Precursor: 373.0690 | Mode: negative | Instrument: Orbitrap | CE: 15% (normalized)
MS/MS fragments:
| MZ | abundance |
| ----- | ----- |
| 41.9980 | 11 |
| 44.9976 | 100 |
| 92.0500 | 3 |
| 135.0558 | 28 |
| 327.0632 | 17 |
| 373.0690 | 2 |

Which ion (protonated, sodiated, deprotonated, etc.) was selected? [M+HCOO]-
Formula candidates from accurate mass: C19H11F3O2 (-1.0 ppm), C17H16N2OS2 (+1.2 ppm), C14H9FN6O3 (-3.7 ppm), C15H21O2PS2 (-3.8 ppm); 45 CHNOPSFCl formulas within 5 ppm
Predicted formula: C17H16N2OS2
Annotated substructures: urea, benzene ring, thiophene
Proposed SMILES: c1cc(CCNC(=O)Nc2ccccc2)sc1-c1cccs1
